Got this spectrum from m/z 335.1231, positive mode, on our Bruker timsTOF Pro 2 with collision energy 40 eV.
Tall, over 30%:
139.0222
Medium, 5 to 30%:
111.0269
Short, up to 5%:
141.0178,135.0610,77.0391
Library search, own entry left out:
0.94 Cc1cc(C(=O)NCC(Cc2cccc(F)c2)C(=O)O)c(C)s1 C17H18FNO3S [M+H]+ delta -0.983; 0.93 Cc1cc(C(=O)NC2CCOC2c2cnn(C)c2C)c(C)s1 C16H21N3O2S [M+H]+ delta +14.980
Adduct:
[M+H]+
Formula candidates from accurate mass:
C17H19FN2O2S (+2.1 ppm), C14H18ClF3N4 (-4.1 ppm), C15H23ClO6 (-7.5 ppm); 75 CHNOPSFCl formulas within 10 ppm
Molecular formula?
C17H19FN2O2S
Propose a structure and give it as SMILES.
Cc1cc(C(=O)NCC(Cc2ccc(F)cc2)C(N)=O)c(C)s1
